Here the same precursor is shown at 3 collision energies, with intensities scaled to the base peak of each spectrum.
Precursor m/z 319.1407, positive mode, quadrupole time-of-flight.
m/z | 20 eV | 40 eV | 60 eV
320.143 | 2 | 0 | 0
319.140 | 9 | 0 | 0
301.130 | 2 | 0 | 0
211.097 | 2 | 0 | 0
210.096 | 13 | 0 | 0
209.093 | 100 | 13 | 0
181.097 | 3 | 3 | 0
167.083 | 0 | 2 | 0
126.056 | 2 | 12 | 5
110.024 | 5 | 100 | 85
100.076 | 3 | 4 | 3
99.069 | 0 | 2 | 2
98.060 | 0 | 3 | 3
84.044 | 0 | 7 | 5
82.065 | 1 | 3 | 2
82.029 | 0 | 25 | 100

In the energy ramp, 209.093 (C10H13N2O3+) starts as the base peak and 82.029 (C4H4NO+) ends as it.
How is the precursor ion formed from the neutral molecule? [M+H]+
Give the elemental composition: C15H18N4O4
Connectivity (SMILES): Cc1cc(C(=O)N2CCOC(C)C2c2nc(C3CC3)no2)on1
Substance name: (2R,3S)-3-(3-cyclopropyl-1,2,4-oxadiazol-5-yl)-2-methyl-4-(3-methyl-1,2-oxazole-5-carbonyl)morpholine
